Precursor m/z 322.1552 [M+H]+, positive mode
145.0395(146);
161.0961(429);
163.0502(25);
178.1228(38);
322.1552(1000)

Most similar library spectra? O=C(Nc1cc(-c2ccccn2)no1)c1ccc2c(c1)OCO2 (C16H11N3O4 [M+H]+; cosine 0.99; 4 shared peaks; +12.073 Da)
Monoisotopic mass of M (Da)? 321.1477
Candidate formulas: C10H21FN7O2P (+0.3 ppm), C19H19N3O2 (+0.6 ppm), C14H20ClN7 (+3.3 ppm), C17H24NO3P (-4.5 ppm); 17 CHNOPSFCl formulas within 5 ppm
So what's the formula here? C19H19N3O2
Annotate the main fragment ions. 178.1228 C11H16NO+, 161.0961 C11H13O+, 145.0395 C8H5N2O+
What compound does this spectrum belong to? 4-TERT-BUTYL-N-[3-(PYRIDIN-2-YL)-1,2-OXAZOL-5-YL]BENZAMIDE
Candidate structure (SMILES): CC(C)(C)c1ccc(C(=O)Nc2cc(-c3ccccn3)no2)cc1
Instrument: Orbitrap ID-X
Collision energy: NCE 20%
